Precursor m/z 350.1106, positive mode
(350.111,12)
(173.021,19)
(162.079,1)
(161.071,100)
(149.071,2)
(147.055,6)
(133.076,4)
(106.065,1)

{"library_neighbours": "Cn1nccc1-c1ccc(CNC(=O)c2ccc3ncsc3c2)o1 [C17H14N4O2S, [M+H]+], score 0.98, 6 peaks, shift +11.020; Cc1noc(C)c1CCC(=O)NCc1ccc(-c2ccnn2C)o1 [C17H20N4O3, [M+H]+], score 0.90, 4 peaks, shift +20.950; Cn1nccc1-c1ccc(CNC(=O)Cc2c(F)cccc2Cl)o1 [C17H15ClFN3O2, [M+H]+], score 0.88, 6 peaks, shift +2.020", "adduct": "[M+H]+", "formula": "C17H14F3N3O2", "rdbe": "11", "smiles": "n1(C)nccc1-c1ccc(CNC(=O)c2ccccc2C(F)(F)F)o1", "instrument": "Orbitrap ID-X", "collision_energy": "NCE 45"}
